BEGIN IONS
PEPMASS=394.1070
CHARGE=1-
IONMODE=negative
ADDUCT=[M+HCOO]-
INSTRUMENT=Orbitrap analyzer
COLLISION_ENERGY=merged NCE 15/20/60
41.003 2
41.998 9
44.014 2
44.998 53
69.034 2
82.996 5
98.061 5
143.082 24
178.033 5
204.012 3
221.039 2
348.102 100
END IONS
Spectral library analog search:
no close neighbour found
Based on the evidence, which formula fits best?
C16H19N3O4S
Top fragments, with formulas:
348.102 C16H18N3O4S-, 143.082 C6H11N2O2-, 41.998 CNO-
Total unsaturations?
9
Proposed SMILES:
Cc1oc(-c2cccs2)nc1CC(=O)N1CCC(O)(C(N)=O)CC1
